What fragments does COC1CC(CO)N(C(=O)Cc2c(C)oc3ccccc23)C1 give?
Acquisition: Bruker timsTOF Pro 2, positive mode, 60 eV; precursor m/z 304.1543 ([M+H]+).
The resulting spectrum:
S [over 30%]	115.055 / 145.065
M [5 to 30%]	82.065 / 91.055 / 117.071 / 127.055
W [up to 5%]	80.050 / 100.076 / 144.057
Ion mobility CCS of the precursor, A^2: 168.4
